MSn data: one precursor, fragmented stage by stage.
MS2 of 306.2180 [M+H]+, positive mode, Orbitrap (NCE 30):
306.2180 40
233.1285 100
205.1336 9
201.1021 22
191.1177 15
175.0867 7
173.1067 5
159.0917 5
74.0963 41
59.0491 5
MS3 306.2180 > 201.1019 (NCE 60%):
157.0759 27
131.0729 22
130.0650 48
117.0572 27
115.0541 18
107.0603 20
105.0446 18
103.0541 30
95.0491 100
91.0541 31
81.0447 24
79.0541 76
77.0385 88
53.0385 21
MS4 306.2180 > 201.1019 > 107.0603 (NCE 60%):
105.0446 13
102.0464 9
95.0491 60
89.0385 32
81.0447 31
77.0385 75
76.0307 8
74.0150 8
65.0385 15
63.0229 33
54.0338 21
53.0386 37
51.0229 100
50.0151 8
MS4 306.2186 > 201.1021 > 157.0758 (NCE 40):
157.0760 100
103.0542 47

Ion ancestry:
C17H28N3O2+ -(C5H15NO)-> C12H13N2O+ -(C6H6O)-> C6H7N2+
C17H28N3O2+ -(C5H15NO)-> C12H13N2O+ -(C2H4O)-> C10H9N2+
1. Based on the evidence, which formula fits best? C17H27N3O2
2. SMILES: C1CC2(c3ccnn3CCOC)CC1C2C(=O)N(CC)CC
